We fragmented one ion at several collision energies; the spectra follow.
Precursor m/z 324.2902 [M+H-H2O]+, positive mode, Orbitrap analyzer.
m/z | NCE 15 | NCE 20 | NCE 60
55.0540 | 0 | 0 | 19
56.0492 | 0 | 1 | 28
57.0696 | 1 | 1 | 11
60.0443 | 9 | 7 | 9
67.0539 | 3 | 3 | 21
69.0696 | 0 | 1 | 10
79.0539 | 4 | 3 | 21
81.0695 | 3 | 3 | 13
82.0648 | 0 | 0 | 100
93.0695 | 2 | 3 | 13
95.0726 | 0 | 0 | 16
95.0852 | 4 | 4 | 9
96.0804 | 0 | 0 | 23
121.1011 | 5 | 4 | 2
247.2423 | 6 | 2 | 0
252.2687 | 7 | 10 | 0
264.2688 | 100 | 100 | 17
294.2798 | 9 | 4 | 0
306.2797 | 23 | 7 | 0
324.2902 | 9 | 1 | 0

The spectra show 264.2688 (C18H34N+) as the strongest signal at low energy, with 82.0648 (C5H8N+) taking its place at high energy.
{"formula": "C20H39NO3", "class": "Sphingolipids / Ceramides", "smiles": "CCCCCCCCCCCCCC=CC(O)C(CO)NC(C)=O", "name": "N-acetylsphingosine"}
